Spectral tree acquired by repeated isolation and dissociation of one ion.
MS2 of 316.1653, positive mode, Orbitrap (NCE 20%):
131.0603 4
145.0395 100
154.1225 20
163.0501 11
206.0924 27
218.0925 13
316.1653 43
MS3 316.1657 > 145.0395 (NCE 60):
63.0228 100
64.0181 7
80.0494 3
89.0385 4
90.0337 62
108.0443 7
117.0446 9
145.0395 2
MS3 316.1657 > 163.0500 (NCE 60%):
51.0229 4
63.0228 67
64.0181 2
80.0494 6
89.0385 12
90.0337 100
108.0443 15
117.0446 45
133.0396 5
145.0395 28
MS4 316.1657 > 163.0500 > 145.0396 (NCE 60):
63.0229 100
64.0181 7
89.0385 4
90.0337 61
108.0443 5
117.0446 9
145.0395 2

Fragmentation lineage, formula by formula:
C17H22N3O3+ -(C9H17NO2)-> C8H5N2O+
Adduct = [M+H]+
Formula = C17H21N3O3
Smiles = O=C(c1ccc2cccnn12)N1CCOC2(CCOCC2)CC1
